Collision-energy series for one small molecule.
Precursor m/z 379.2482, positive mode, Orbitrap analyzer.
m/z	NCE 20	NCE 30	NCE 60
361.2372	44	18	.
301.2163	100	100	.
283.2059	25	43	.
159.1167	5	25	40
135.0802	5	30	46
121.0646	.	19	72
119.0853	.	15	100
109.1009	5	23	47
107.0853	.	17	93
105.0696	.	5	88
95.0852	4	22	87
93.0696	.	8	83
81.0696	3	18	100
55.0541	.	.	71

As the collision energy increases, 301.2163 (C20H29O2+) gives way to 81.0696 (C6H9+) as the dominant ion.
{"adduct": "[M+H]+", "formula": "C22H34O5", "class": "Prenol lipids / Diterpenoids", "smiles": "O=C(O)CC(C)CCC1(C)C(C)CCC2(C)C(COC(C)=O)=CC(=O)CC21"}
